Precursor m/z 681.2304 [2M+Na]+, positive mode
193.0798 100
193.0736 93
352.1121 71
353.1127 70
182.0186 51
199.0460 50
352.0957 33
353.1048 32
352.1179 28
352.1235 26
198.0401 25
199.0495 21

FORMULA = C17H19N3O2S
FRAGMENTS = 193.0798 C10H13N2S+; 193.0736 C11H10N2Na+
SMILES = Cc1nc(C(C)(C)NC(=O)Cc2noc3ccccc23)sc1C
INSTRUMENT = Bruker timsTOF Pro 2
COLLISION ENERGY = 60 eV
CCS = 268.3
